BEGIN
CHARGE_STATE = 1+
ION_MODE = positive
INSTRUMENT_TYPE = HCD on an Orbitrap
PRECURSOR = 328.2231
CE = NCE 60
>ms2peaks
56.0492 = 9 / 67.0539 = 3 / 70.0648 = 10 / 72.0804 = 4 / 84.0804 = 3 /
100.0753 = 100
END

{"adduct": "[M+H]+", "formula": "C16H29N3O4", "smiles": "CC(C)CC(C(=O)O)N1CCN(C(=O)CN2CCOCC2)CC1"}
